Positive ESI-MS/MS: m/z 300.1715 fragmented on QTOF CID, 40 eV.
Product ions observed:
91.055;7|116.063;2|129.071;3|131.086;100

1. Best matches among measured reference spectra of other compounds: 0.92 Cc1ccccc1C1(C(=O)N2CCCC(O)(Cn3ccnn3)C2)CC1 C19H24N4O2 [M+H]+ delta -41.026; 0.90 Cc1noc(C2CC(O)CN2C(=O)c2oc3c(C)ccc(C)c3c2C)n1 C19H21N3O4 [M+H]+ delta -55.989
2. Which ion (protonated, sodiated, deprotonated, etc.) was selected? [M+H]+
3. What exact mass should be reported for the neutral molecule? 299.1634
4. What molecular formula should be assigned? C17H21N3O2
5. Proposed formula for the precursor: C17H22N3O2+
6. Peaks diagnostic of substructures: 91.055 = benzyl/tropylium
7. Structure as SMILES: Cc1noc(C(C)NC(=O)CC2CCCc3ccccc32)n1
